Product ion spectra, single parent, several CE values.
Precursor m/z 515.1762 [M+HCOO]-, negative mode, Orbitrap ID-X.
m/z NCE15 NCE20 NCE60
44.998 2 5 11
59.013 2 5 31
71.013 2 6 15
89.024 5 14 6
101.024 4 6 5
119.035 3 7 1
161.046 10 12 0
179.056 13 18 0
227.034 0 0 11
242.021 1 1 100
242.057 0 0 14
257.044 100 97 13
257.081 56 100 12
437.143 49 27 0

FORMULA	C22H30O11
SMILES	COc1cc2oc(=O)ccc2c(OC)c1CC(O)C(C)(C)OC1OC(CO)C(O)C(O)C1O
